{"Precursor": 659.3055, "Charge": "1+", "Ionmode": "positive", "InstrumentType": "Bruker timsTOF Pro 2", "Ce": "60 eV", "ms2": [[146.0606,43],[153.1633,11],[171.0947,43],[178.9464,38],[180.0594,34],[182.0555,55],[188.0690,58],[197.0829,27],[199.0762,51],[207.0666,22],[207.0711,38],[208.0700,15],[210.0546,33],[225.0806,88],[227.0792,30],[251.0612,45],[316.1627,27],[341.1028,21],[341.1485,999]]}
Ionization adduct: [2M+Na]+. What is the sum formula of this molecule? C17H22N2O4. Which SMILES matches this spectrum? c1c(C(=O)N(CCC)CC(=O)OC)ccc2c1CCN2C(C)=O.
